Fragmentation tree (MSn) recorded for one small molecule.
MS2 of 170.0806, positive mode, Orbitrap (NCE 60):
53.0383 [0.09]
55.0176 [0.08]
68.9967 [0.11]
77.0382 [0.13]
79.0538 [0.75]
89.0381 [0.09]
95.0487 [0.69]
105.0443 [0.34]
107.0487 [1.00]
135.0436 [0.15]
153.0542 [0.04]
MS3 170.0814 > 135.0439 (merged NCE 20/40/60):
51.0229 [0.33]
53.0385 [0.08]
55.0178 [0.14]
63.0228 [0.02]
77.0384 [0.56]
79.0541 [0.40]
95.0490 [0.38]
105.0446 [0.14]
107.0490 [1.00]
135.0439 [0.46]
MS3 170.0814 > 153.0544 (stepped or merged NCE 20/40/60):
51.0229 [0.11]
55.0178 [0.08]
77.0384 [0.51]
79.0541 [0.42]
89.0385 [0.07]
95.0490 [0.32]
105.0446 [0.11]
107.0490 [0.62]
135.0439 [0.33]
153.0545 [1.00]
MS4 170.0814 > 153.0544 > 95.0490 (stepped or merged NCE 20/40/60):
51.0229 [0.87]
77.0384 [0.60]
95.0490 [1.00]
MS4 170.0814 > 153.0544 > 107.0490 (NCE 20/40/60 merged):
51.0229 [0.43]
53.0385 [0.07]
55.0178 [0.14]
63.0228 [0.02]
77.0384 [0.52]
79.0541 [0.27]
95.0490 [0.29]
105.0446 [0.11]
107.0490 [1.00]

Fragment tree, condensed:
C8H12NO3+ -(H5NO)-> C8H7O2+
C8H12NO3+ -(H3N)-> C8H9O3+ -(C2H2O2)-> C6H7O+
C8H12NO3+ -(H3N)-> C8H9O3+ -(CH2O2)-> C7H7O+
Adduct: [M+H]+. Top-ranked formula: C8H11NO3. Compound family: Benzenoids / Phenols. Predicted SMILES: NCCc1cc(O)c(O)c(O)c1. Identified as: 5-Hydroxydopamine. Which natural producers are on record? Vachellia rigidula.
